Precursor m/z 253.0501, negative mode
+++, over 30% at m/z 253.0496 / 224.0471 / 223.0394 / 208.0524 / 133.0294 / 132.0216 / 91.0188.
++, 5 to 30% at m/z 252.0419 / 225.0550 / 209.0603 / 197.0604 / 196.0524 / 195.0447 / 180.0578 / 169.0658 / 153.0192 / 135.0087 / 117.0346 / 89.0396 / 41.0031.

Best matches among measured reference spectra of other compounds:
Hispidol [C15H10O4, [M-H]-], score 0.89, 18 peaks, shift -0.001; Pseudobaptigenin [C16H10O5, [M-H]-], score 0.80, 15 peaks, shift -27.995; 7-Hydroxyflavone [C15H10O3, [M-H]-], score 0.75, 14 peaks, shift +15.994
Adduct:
[M-H]-
Which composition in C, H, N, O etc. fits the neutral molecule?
C15H10O4
Annotate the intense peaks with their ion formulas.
225.0550 C14H9O3-, 209.0603 C14H9O2-, 208.0524 C14H8O2-, 133.0294 C8H5O2-, 132.0216 C8H4O2-, 117.0346 C8H5O-, 91.0188 C6H3O-
Class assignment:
Isoflav-2-enes
To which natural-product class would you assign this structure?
Shikimates and Phenylpropanoids; Isoflavonoids; Isoflavones
Candidate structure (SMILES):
O=c1c(-c2ccc(O)cc2)coc2cc(O)ccc12
Structure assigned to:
daidzein
Which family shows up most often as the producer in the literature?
Fabaceae
Instrument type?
Orbitrap ID-X
Collision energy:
NCE 60
